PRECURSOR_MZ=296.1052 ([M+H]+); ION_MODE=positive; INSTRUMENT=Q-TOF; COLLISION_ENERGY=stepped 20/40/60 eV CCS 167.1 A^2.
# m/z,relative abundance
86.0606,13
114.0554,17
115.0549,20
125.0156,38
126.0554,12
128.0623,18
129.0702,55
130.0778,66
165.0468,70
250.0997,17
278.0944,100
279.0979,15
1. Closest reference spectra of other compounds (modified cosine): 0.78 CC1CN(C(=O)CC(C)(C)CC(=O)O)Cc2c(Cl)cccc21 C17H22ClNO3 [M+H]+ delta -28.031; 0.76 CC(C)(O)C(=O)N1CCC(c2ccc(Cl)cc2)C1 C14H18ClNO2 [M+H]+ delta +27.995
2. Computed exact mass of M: 295.0975
3. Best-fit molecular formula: C15H18ClNO3
4. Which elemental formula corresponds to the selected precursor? C15H19ClNO3+
5. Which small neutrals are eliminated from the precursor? H2O (water) to 278.0944
6. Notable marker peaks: 125.0156 = chlorobenzyl
7. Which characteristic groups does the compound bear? carboxylic acid, amide, benzene ring, pyrrolidine, aryl chloride
8. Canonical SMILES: O=C(O)CCCC(=O)N1CCCC1c1cccc(Cl)c1
